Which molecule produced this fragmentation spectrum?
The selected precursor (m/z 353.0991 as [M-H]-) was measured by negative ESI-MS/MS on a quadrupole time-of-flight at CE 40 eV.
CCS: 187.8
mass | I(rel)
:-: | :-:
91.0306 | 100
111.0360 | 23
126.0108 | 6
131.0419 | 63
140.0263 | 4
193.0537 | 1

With [M-H]- as the ion type, we get M = 353.0991 + 1.0073 = 354.1064.
formula_candidates=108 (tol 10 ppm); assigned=C16H17ClF2N4O; error=+1.4 ppm; rdbe=9
Key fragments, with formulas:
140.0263 C5H3FN3O-, loss of C11H13ClFN
131.0419 C5H5F2N2-, loss of C11H11ClN2O
111.0360 C5H4FN2-, loss of C11H12ClFN2O
91.0306 C5H3N2-, loss of C11H13ClF2N2O
Here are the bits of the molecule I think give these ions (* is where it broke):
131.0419 *c1cn(C)nc1C(F)F
We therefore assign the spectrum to Cn1cc(C(=O)NC2CCN(c3ccc(Cl)cc3)C2)c(C(F)F)n1, a compound of formula C16H17ClF2N4O.
